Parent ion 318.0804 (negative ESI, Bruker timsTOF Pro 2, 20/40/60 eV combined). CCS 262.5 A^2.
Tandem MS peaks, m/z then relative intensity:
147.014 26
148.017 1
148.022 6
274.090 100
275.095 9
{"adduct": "[M-H]-", "formula": "C16H17NO4S", "name": "5-[3-(oxolan-2-yl)propanamido]-1-benzothiophene-2-carboxylic acid", "smiles": "O=C(CCC1CCCO1)Nc1ccc2sc(C(=O)O)cc2c1"}
